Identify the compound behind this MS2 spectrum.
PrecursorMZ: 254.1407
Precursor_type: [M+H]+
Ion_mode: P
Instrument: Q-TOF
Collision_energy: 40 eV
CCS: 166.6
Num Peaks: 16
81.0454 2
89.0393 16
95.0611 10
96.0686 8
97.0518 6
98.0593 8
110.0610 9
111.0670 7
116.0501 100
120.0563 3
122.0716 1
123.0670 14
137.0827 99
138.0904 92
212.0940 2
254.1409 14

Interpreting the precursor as [M+H]+ gives M = 254.1407 - 1.0073, i.e. 253.1334 Da.
How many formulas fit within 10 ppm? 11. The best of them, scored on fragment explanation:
C11H16FN5O -1.8 ppm, 95%
C14H15N5 +2.7 ppm, 96%
C13H20ClN3 -4.6 ppm, 11%
C9H21FN3O2P -8.4 ppm, 12%
Fragment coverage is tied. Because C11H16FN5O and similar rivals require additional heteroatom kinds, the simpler C14H15N5 is chosen (+2.7 ppm; RDBE 10).
Consistent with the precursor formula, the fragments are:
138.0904 C6H10N4+, loss of C8H6N
137.0827 C6H9N4+, loss of C8H7N
123.0670 C5H7N4+, loss of C9H9N
116.0501 C8H6N+, loss of C6H10N4
89.0393 C7H5+, loss of C7H11N5
Fragmentation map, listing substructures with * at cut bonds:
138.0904 *Nc1nnc2n1CCCC2
137.0827 *Nc1nnc2n1CCCC2
116.0501 *Cc1cccc(C#N)c1
89.0393 *Cc1cccc(*)c1
All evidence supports C14H15N5 with the connectivity N#Cc1cccc(CNc2nnc3n2CCCC3)c1.
